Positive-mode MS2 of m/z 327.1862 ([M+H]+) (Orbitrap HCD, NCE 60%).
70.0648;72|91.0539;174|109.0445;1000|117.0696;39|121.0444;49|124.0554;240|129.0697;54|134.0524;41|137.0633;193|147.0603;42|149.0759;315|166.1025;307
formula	C20H23FN2O
diagnostic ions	109.0445 = fluorobenzyl, 91.0539 = benzyl/tropylium
smiles	O=C(NCCCc1ccccc1)NCC1(c2ccc(F)cc2)CC1
